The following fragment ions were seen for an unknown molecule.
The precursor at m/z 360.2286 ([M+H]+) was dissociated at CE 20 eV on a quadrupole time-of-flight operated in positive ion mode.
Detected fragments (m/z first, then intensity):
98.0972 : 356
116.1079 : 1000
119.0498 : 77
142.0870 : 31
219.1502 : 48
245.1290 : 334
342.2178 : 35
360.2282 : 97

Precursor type [M+H]+; M(neutral) = 360.2286 - 1.0073 = 359.2213 Da.
Mass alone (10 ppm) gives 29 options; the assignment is C20H29N3O3, error +1.2 ppm, RDBE 8.
MS2 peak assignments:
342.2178 C20H28N3O2+, loss of water (H2O)
245.1290 C14H17N2O2+, loss of C6H13NO
219.1502 C13H19N2O+, loss of C7H11NO2
142.0870 C7H12NO2+, loss of C13H18N2O
119.0498 C8H7O+, loss of C12H23N3O2
116.1079 C6H14NO+, loss of C14H16N2O2
98.0972 C6H12N+, loss of C14H18N2O3
Fragment-to-structure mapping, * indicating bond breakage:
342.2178 *C1(C)CCCN(C(=O)NC2CCN(C(=O)c3ccc(C)cc3)CC2)C1
245.1290 *C(=O)NC1CCN(C(=O)c2ccc(C)cc2)CC1
219.1502 *NC1CCN(C(=O)c2ccc(C)cc2)CC1
142.0870 *C(=O)N1CCCC(C)(O)C1
The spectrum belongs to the C20H29N3O3 compound c1cc(C)ccc1C(=O)N1CCC(NC(=O)N2CCCC(C)(O)C2)CC1.
